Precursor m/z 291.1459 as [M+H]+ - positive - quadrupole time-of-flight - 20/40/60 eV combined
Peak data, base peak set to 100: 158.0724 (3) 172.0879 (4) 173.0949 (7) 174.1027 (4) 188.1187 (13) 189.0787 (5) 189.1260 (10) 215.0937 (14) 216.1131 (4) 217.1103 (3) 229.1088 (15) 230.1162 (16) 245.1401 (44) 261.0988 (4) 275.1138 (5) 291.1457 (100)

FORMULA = C14H18N4O3
RDBE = 8
GROUPS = carboxylic acid; amide; pyridine; pyrazole
SMILES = Cn1nc(C(C)(C)C)c2cc(C(=O)NCC(=O)O)cnc21
